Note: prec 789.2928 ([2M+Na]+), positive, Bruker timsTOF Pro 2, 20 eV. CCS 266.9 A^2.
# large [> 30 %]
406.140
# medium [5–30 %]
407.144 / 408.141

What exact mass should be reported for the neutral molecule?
383.1515
From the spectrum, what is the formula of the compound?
C17H25N3O5S
